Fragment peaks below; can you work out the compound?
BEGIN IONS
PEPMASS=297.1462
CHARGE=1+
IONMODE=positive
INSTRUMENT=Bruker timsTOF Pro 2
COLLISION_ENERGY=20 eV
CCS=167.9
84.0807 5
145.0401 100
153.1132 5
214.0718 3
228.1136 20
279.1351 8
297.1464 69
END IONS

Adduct [M+H]+ -> M = 297.1462 - 1.0073 = 296.1389 Da
Against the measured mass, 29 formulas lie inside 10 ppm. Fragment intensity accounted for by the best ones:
C15H16N6O +1.2 ppm, 100%
C12H17FN6O2 -2.6 ppm, 98%
C9H18F2N6O3 -6.5 ppm, 98%
Parsimony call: C15H16N6O (+1.2 ppm, RDBE 11) beats C12H17FN6O2, which covers the fragments equally but needs more heteroatom kinds.
MS2 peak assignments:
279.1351 C15H15N6+, loss of water (H2O)
228.1136 C13H14N3O+, loss of C2H3N3
153.1132 C7H13N4+, loss of C8H4N2O
145.0401 C8H5N2O+, loss of C7H12N4
84.0807 C5H10N+, loss of C10H7N5O; tetrahydropyridinium (piperidine type)
Substructures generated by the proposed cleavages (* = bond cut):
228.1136 *C1CCCCN1C(=O)c1cccc2[nH]cnc12
153.1132 *N1CCCCC1c1nc[nH]n1
145.0401 *C(=O)c1cccc2[nH]cnc12
84.0807 *C1CCCCN1*
Which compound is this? 4-[2-(1H-1,2,4-triazol-3-yl)piperidine-1-carbonyl]-1H-1,3-benzodiazole, C15H16N6O, SMILES O=C(c1cccc2[nH]cnc12)N1CCCCC1c1nc[nH]n1.
